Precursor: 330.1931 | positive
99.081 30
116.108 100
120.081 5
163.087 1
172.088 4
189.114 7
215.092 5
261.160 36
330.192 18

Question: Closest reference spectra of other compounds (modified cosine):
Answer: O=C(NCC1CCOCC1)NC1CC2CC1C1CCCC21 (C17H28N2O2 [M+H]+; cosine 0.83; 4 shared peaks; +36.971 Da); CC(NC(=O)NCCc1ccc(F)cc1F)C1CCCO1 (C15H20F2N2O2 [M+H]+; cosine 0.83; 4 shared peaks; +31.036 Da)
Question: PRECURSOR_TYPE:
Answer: [M+H]+
Question: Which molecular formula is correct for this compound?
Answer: C17H23N5O2
Question: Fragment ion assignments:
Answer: 261.160 C15H21N2O2+; 116.108 C6H14NO+; 99.081 C6H11O+
Question: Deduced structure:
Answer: CC(NC(=O)NCc1ccc(Cn2cncn2)cc1)C1CCCO1
Question: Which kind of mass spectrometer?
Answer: Bruker timsTOF Pro 2
Question: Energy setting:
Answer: 20 eV
Question: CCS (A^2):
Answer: 172.9
